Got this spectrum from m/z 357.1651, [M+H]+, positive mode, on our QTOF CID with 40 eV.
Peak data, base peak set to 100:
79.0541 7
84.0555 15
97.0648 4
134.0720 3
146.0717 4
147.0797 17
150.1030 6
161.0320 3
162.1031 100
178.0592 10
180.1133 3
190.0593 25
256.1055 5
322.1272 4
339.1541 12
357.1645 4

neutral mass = 356.1572
precursor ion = C15H20F3N6O+
fragments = 339.1541 C15H18F3N6+, 256.1055 C12H13F3N3+, 190.0593 C7H7F3N3+, 178.0592 C6H7F3N3+, 162.1031 C9H12N3+, 150.1030 C8H12N3+, 84.0555 C3H6N3+, 79.0541 C6H7+
neutral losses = H2O (water) to 339.1541
formula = C15H19F3N6O
rdbe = 8
groups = alcohol, aniline nitrogen, pyrimidine, trifluoromethyl
smiles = Cc1nc(NCC2CC(c3nncn3C)CC2O)cc(C(F)(F)F)n1
